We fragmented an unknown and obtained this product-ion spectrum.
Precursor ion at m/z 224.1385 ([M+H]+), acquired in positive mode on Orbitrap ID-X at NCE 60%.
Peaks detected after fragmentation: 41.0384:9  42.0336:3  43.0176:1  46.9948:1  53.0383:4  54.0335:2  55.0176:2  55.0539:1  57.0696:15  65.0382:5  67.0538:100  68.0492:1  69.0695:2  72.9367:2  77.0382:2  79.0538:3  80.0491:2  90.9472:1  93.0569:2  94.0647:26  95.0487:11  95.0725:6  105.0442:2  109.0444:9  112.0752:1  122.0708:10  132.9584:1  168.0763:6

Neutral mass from [M+H]+: 224.1385 - 1.0073 = 223.1312 Da.
Q: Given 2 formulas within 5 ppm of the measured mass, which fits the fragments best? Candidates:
C6H18ClN7 0.0 ppm, 13%
C11H17N3O2 -3.8 ppm, 94%
In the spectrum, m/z 55.0176 is attributed to C3H3O+ from C11H17N3O2, which C6H18ClN7 cannot reproduce.
Formula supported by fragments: C11H17N3O2, -3.8 ppm, RDBE 5.
The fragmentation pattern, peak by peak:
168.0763 C7H10N3O2+, loss of butene (C4H8)
122.0708 C6H8N3+, loss of C5H10O2
67.0538 C5H7+, loss of C6H11N3O2
57.0696 C4H9+, loss of C7H9N3O2; butyl cation
41.0384 C3H5+, loss of C8H13N3O2
Substructures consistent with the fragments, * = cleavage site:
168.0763 *n1nnc2c1CC(C(=O)O)CC2
57.0696 *CC(C)C
With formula C11H17N3O2, the structure that explains the spectrum is CC(C)Cn1nnc2c1CC(C(=O)O)CC2.
